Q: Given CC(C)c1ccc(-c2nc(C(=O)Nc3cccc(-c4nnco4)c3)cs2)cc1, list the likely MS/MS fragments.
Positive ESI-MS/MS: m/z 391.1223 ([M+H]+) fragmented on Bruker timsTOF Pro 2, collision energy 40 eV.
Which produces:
[158.0971,2]
[160.0221,11] (C9H6NS+)
[202.0692,32] (C12H12NS+)
[230.0641,100] (C13H12NOS+)
[248.0750,6]
[373.1126,3] (C21H17N4OS+)
Ion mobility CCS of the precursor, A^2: 202.5
